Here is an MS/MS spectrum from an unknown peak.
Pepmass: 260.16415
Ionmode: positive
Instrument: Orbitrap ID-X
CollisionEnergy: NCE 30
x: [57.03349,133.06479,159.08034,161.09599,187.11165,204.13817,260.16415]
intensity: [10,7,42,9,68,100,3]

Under [M+H]+, neutral M equals 260.16415 - 1.0073 = 259.1569 Da.
6 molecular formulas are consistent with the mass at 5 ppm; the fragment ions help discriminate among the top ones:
C6H19F2N7O2 +0.2 ppm, 46%
C16H21NO2 -1.4 ppm, 100%
C11H22ClN5 +1.9 ppm, 71%
C9H21N7S -4.0 ppm, 0%
C9H18FN7O +4.6 ppm, 97%
Chosen: C16H21NO2. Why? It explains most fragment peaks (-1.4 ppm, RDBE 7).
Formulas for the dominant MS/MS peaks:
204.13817 C13H18NO+, loss of C3H4O
187.11165 C13H15O+, loss of C3H7NO
161.09599 C11H13O+, loss of C5H9NO
159.08034 C11H11O+, loss of C5H11NO
133.06479 C9H9O+, loss of C7H13NO
57.03349 C3H5O+, loss of C13H17NO
Identify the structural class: Benzenoids > Indanes
Here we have Ramelteon, C16H21NO2, whose SMILES is CCC(=O)NCCC1CCc2ccc3c(c21)CCO3.
